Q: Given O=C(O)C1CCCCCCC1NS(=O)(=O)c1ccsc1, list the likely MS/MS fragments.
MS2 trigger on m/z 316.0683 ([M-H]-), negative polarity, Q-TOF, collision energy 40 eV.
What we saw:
77.967 [0.038] NO2S-
82.997 [0.095] C4H3S-
98.007 [0.034] C4H4NS-
146.958 [0.208] C4H3O2S2-
161.968 [1.000] C4H4NO2S2-
168.103 [0.027] C9H14NO2-
Collision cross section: 168.6
